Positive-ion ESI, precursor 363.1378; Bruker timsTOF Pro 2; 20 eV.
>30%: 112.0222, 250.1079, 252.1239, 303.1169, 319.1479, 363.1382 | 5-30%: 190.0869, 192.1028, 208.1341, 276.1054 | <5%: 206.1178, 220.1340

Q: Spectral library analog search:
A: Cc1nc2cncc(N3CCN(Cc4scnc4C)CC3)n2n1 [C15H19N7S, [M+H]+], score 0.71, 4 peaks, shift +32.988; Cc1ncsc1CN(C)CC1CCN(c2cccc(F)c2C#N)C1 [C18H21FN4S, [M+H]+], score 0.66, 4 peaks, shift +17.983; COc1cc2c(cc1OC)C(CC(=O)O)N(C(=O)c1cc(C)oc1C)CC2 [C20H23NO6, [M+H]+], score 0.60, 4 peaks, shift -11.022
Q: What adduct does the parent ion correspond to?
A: [M+H]+
Q: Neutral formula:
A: C18H22N2O4S
Q: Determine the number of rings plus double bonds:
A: 9
Q: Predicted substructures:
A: carboxylic acid; methoxy; tertiary amine; benzene ring; thiazole
Q: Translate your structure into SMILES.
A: COc1cc2c(cc1OC)C(CC(=O)O)N(Cc1cnc(C)s1)CC2
